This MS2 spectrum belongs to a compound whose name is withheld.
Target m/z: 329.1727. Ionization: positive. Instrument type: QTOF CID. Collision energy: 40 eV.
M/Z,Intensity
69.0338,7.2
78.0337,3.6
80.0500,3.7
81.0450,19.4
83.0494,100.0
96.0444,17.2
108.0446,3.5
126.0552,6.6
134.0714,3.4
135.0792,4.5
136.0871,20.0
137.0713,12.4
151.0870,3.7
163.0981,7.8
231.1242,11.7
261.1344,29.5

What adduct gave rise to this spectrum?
[M+H]+
What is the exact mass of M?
328.1648
Assign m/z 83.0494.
C5H7O+
Fragment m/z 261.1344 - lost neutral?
C3H4N2
Molecular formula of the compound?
C16H20N6O2
Which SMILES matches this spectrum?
CCc1nn(C)cc1-c1nnc(C2OCCC2Cn2cccn2)o1
